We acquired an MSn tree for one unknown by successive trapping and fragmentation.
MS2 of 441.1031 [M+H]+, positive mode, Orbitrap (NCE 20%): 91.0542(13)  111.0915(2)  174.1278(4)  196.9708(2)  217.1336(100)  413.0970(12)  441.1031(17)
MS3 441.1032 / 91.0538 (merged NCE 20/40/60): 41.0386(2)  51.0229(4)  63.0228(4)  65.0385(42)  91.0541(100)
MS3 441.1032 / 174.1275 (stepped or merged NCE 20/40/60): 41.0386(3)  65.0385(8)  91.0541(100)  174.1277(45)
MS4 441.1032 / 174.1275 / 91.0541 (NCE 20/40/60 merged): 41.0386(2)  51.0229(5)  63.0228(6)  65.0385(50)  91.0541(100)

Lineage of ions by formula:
C20H22BrN6O+, minus C13H15BrN6O gives C7H7+
C20H22BrN6O+, minus C8H6BrN5O gives C12H16N+, minus C5H9N gives C7H7+
1. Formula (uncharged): C20H21BrN6O
2. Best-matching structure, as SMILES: C1CC(NC(=O)c2nnn(-c3ccc(Br)cc3)n2)CCN1Cc1ccccc1
